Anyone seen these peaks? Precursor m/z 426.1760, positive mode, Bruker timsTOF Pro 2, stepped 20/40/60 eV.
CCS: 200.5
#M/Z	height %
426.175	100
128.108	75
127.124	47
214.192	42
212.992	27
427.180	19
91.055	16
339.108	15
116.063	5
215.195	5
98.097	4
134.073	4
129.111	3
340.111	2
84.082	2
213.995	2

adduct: [M+H]+
neutral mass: 425.1678
formula: C20H32BrN3O2
fragments: 339.108 C16H24BrN2O+, 214.192 C11H24N3O+, 212.992 C9H10BrO+, 128.108 C7H14NO+, 127.124 C7H15N2+
rdbe: 6
groups: alcohol, tertiary amine, benzene ring, piperazine, morpholine, aryl bromide
smiles: CC(CN1CCOCC1)N1CCN(C(C)(CO)c2ccc(Br)cc2)CC1
